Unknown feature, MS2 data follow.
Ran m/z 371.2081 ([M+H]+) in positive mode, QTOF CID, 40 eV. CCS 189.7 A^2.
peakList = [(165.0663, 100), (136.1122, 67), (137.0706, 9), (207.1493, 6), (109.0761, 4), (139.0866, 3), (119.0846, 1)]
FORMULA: C20H26N4O3
SMILES: Cc1cc(C)c(NC(=O)CN(C)C(=O)Nc2c(C)ccn(C)c2=O)c(C)c1
